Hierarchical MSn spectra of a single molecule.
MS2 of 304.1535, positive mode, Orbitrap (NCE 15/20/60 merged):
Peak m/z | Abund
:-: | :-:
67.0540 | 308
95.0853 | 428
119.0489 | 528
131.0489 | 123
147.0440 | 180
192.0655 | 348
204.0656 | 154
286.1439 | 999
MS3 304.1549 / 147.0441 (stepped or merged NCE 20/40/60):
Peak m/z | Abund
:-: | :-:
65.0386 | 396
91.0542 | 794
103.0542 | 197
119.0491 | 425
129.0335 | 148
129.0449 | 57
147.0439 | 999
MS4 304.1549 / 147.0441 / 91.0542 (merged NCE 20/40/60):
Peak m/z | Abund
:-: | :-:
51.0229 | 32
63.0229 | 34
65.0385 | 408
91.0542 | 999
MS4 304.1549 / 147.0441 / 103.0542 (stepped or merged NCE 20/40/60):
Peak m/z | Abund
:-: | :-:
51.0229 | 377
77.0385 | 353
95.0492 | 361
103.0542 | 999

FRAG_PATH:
C17H22NO4+, minus C8H15NO2 gives C9H7O2+, minus C2O2 gives C7H7+
C17H22NO4+, minus C8H15NO2 gives C9H7O2+, minus CO2 gives C8H7+
Adduct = [M+H]+
Formula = C17H21NO4
Smiles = O=C1OC(C(=O)NCC2(O)CCCCC2)Cc2ccccc21
